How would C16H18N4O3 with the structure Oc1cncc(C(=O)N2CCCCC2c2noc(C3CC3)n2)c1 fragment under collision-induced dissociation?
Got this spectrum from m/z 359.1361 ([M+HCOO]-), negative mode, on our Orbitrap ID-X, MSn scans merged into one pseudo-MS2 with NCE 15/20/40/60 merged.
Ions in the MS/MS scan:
|m/z|abundance|label|
|---:|---:|---:|
|313.130|999|C16H17N4O3-|
|109.041|813|C5H5N2O-|
|203.083|413|C11H11N2O2-|
|93.022|117|C5H3NO-|
|68.002|89|C2N2O-|
|41.014|71|CHN2-|
|201.067|51|C11H9N2O2-|
|175.051|40|C9H7N2O2-|
